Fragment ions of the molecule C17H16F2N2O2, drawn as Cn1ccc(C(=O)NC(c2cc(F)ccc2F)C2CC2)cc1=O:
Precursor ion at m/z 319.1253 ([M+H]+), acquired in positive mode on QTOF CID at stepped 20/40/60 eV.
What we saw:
Ion m/z      Intensity %
-------------------------
80.050       5
98.097       4
108.045      6
109.053      38
127.036      12
130.123      4
153.067      64
319.126      100
